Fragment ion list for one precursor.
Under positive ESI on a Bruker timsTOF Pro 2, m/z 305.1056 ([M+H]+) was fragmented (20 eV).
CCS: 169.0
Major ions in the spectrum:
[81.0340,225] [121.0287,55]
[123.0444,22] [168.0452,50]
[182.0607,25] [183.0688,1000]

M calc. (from [M+H]+): 305.1056 - 1.0073 = 304.0983 Da
Elemental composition C16H17ClN2O2 (+1.5 ppm, RDBE 9), picked from 55 formulas within 10 ppm.
Top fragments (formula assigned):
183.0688 C9H12ClN2+, loss of C7H6O2
168.0452 C11H6NO+, loss of C5H12ClNO
121.0287 C7H5O2+, loss of C9H13ClN2
81.0340 C5H5O+, loss of C11H13ClN2O
We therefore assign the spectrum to CN1CCN(C(=O)CCc2ccco2)c2cc(Cl)ccc21, a compound of formula C16H17ClN2O2.
